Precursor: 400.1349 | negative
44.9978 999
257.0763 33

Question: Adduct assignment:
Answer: [M+HCOO]-
Question: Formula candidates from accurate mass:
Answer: C16H22FN3O3S (+0.3 ppm), C9H22FN9OS2 (-1.6 ppm), C14H24F2NO5P (+1.9 ppm), C18H23ClFNO3 (+4.6 ppm); 33 CHNOPSFCl formulas within 5 ppm
Question: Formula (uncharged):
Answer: C16H22FN3O3S
Question: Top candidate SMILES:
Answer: C1CN(C(=O)NC2CCC2)CCCN1S(=O)(=O)c1ccc(F)cc1
Question: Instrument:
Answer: Orbitrap ID-X, MSn scans merged into one pseudo-MS2
Question: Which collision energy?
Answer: stepped or merged NCE 15/20/40/60
